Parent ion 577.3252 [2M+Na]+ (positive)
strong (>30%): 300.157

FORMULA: C16H23NO3
PRECURSOR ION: C32H46N2NaO6+
FRAGMENTS: 300.157 C16H23NNaO3+
INSTRUMENT: Bruker timsTOF Pro 2
COLLISION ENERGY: 20 eV
CCS: 246.7
